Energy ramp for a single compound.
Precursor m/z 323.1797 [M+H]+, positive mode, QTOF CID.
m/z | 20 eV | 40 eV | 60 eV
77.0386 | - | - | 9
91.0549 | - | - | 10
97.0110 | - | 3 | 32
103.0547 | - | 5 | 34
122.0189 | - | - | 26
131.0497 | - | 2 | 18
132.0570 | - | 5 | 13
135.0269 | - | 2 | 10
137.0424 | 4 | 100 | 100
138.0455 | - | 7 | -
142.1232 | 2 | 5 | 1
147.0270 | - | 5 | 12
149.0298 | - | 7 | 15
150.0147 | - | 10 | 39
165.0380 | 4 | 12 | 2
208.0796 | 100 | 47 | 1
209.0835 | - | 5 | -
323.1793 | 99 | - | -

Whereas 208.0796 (C11H14NOS+) is the most intense fragment under gentle conditions, 137.0424 (C8H9S+) prevails under harsh ones.
{"fragments": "208.0796 C11H14NOS+; 165.0380 C9H9OS+; 150.0147 C8H6OS+; 149.0298 C8H7NS+; 147.0270 C9H7S+; 137.0424 C8H9S+; 135.0269 C8H7S+; 122.0189 C7H6S+", "formula": "C17H26N2O2S", "smiles": "Cc1ccc(C2CC2C(=O)NCCN2CC(C)OC(C)C2)s1"}
